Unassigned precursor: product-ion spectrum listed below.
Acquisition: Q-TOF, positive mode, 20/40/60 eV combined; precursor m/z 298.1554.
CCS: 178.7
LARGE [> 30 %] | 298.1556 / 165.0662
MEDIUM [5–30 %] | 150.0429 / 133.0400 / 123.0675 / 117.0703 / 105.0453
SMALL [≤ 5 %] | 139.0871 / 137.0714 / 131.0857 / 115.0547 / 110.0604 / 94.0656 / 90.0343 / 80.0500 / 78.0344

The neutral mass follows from [M+H]+ as 298.1554 - 1.0073 = 297.1481 Da.
Within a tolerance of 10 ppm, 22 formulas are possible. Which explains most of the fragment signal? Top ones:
C8H21FN7O2P +1.0 ppm, 22%
C17H19N3O2 +1.3 ppm, 93%
C14H20FN3O3 -2.5 ppm, 93%
C10H16FN9O +6.5 ppm, 32%
Candidate C17H19N3O2 preferred (+1.3 ppm, RDBE 10); candidates such as C14H20FN3O3 achieve the same coverage only with more heteroatom kinds.
Peak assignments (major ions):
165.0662 C8H9N2O2+, loss of C9H11N
133.0400 C7H5N2O+, loss of C10H15NO
123.0675 C7H9NO+, loss of C10H11N2O
117.0703 C9H9+, loss of C8H11N3O2
105.0453 C6H5N2+, loss of C11H15NO2
Final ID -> O(C)c1cc(CNC(=O)NC2Cc3ccccc3C2)ccn1 | C17H19N3O2
